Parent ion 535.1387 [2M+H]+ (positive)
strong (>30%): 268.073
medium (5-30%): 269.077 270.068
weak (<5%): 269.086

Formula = C13H14ClNO3
Precursor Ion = C26H29Cl2N2O6+
Fragments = 268.073 C13H15ClNO3+
Instrument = Bruker timsTOF Pro 2
Collision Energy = 20 eV
Ccs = 220.8
